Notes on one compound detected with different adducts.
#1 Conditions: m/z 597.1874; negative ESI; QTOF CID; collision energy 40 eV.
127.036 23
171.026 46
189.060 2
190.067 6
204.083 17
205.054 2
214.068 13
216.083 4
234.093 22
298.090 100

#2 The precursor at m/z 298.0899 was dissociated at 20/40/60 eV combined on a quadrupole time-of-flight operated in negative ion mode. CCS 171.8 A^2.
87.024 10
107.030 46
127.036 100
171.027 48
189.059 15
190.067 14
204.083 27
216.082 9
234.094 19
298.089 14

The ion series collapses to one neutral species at 299.0973 from 597.1874 as [2M-H]-, 299.0972 from 298.0899 as [M-H]-.
FORMULA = C14H15F2NO4
FRAGMENTS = from the [M-H]- precursor, 234.094 C13H13FNO2-; 204.083 C12H11FNO-; 127.036 C7H5F2-; 107.030 C7H4F-; 87.024 C7H3-
SMILES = Cc1cc(F)c(C(=O)N2CCOC(CC(=O)O)C2)cc1F
